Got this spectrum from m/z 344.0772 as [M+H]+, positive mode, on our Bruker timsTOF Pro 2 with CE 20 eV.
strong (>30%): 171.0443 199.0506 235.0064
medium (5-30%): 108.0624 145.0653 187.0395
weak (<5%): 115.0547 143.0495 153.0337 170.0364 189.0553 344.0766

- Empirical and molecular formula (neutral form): C15H15F2NO4S
- Give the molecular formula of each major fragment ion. 235.0064 C11H7O4S+; 171.0443 C11H7O2+; 108.0624 C4H8F2N+
- Which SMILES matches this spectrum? CCN(CC(F)F)S(=O)(=O)c1cccc2c(C(=O)O)cccc12
